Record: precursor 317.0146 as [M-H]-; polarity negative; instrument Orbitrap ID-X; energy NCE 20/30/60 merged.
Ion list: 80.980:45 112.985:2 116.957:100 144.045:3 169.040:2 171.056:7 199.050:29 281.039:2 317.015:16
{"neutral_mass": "318.0230", "formula": "C15H11ClN2O2S", "fragments": "199.050 C11H7N2O2-; 171.056 C10H7N2O-; 116.957 C4H2ClS-; 80.980 C4HS-", "smiles": "n1cc(CNC(=O)c2ccc(Cl)s2)cc(-c2ccoc2)c1"}
